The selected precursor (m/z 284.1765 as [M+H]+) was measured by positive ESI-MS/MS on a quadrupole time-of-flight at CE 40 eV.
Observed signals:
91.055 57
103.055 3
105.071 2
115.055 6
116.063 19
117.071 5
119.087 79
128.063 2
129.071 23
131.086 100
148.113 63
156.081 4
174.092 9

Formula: C17H21N3O
Predicted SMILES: N#CCC1(CNC(=O)N2CCc3ccccc3CC2)CC1
